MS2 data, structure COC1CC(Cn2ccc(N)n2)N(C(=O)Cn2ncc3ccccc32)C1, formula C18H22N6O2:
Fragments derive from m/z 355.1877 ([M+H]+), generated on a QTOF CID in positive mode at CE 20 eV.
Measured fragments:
intense, 30-100%: 355.187 [C18H23N6O2+]	149.061	272.139 [C15H18N3O2+]
moderate, 5-30%: 197.141 [C9H17N4O+]	163.075	131.061 [C8H7N2+]
faint, 0-5%: 114.092 [C6H12NO+]
Collision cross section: 180.5
